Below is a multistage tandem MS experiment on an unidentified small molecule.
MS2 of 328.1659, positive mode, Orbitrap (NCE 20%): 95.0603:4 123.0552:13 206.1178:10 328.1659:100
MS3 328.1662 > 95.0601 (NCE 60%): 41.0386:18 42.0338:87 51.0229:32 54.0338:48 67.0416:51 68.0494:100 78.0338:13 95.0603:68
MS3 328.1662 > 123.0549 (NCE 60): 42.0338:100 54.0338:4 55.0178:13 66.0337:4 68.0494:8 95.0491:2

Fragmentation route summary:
C18H22N3O3+ -(C13H15NO3)-> C5H7N2+
C18H22N3O3+ -(C12H15NO2)-> C6H7N2O+
Identify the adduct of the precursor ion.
[M+H]+
Formula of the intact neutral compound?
C18H21N3O3
Which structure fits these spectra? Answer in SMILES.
COc1cc2c(cc1OC)CCN(C(=O)c1ccnnc1C)CC2
